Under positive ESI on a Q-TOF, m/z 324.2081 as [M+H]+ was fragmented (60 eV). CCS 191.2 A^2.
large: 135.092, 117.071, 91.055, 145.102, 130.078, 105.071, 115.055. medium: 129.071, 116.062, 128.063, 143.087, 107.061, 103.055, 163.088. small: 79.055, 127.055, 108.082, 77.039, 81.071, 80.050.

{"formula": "C20H25N3O", "smiles": "CC1(C)CC(NC(=O)Cc2n[nH]c3c2CCCC3)c2ccccc21"}
